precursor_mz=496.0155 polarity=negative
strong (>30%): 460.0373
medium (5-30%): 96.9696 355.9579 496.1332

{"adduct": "[M+Cl]-", "candidate_formulas": "C18H15N5O6S2 (-0.6 ppm), C10H14ClF6N7O3S (-2.3 ppm), C13H15F3N3O10P (+3.0 ppm), C19H17ClN5O3PS (-3.7 ppm), C16H15NO15 (+4.2 ppm); 191 CHNOPSFCl formulas within 5 ppm", "formula": "C18H15N5O6S2", "fragments": "460.0373 C18H14N5O6S2-", "neutral_losses": "ClH (hydrogen chloride) to 460.0373", "class": "Benzenoids > Benzene and substituted derivatives > Benzenesulfonamides", "groups": "amide; methoxy; nitro; sulfonamide; benzene ring; thiophene", "smiles": "COc1nccnc1NS(=O)(=O)c1ccc(NC(=O)C=Cc2ccc([N+](=O)[O-])s2)cc1", "name": "Necrosulfonamide", "instrument": "Orbitrap ID-X", "collision_energy": "NCE 15%"}
